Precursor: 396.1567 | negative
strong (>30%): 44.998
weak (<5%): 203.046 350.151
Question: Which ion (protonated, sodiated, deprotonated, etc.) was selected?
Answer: [M+HCOO]-
Question: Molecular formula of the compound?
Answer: C20H21N3O3
Question: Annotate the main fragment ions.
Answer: 350.151 C20H20N3O3-
Question: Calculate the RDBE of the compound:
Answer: 12
Question: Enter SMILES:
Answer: Cn1c(=O)oc2ccc(CNC(=O)NCC3CC3c3ccccc3)cc21
Question: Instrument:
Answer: Orbitrap ID-X
Question: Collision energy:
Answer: 20% (normalized)
